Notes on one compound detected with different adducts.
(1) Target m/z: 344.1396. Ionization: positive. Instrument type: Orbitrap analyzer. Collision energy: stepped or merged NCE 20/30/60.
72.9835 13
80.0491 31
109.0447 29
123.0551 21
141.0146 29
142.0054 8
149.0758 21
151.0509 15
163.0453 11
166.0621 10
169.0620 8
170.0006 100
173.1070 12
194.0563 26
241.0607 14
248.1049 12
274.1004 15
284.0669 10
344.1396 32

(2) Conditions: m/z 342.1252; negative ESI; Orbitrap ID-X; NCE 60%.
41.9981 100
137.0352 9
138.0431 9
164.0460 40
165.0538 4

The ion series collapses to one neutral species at 343.1323 from 344.1396 as [M+H]+, 343.1325 from 342.1252 as [M-H]-.
formula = C18H18FN3O3
fragments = from the [M+H]+ precursor, 194.0563 C8H8N3O3+, 149.0758 C10H10F+, 123.0551 C6H7N2O+, 109.0447 C7H6F+, 80.0491 C5H6N+
smiles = O=c1[nH]c2c(c(=O)[nH]1)CCN(C(=O)C(c1ccc(F)cc1)C1CC1)C2
